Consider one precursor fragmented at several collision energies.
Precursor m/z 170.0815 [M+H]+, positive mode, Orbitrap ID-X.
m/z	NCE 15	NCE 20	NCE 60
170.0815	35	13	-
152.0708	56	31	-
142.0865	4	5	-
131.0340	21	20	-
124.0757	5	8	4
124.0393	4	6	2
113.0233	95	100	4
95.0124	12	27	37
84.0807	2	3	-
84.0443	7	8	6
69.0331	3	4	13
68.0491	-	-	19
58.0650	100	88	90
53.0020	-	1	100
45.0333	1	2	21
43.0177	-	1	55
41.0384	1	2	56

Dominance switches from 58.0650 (C3H8N+) to 53.0020 (C3HO+) across the collision energy range.
Q: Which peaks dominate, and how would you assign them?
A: 152.0708 C8H10NO2+, 113.0233 C5H5O3+, 95.0124 C5H3O2+, 69.0331 C4H5O+, 68.0491 C4H6N+, 58.0650 C3H8N+, 53.0020 C3HO+, 45.0333 C2H5O+
Q: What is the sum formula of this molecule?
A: C8H11NO3
Q: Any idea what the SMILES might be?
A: O=C(O)C1(C(=O)NC2CC2)CC1
